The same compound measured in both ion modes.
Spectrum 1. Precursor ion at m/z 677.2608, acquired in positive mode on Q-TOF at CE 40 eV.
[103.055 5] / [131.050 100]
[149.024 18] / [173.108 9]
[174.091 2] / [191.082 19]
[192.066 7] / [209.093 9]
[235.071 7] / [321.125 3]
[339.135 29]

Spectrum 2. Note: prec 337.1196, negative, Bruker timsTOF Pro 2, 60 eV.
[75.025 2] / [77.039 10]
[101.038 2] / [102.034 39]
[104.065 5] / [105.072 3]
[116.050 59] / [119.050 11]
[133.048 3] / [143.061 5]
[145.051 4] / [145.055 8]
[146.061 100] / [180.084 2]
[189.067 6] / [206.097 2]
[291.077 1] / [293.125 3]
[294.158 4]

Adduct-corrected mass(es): 338.1268 from 677.2608 as [2M+H]+, 338.1269 from 337.1196 as [M-H]-.
Formula	C19H18N2O4
Fragments	from the [M-H]- precursor, 146.061 C9H8NO-, 145.055 C9H7NO-, 116.050 C8H6N-, 102.034 C7H4N-, 77.039 C6H5-
Name	4-(5-oxo-7-phenyl-1,4-diazepane-1-carbonyl)benzoic acid
Smiles	O=C1CC(c2ccccc2)N(C(=O)c2ccc(C(=O)O)cc2)CCN1
